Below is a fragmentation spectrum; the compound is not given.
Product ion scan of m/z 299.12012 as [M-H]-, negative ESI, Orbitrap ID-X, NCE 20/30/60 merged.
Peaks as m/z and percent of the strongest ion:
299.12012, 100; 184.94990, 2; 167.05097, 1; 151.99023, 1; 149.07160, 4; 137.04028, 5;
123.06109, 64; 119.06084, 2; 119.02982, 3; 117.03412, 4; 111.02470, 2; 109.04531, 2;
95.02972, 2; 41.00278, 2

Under [M-H]-, neutral M equals 299.12012 + 1.0073 = 300.1274 Da.
Of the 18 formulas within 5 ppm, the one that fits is C17H17FN2O2 (0.0 ppm, RDBE 10).
Fragment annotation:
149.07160 C8H9N2O-, loss of C9H7FO
137.04028 C8H6FO-, loss of C9H10N2O
123.06109 C8H8F-, loss of C9H8N2O2
119.02982 C8H4F-, loss of C9H12N2O2
117.03412 C8H5O-, loss of C9H11FN2O
Structural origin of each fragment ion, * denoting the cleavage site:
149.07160 *Nc1cnc2c(c1)COCC2
137.04028 *C(=O)C(*)c1cccc(F)c1
123.06109 *C(C)c1cccc(F)c1
Structure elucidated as CC(C(=O)Nc1cnc2c(c1)COCC2)c1cccc(F)c1; its formula is C17H17FN2O2.
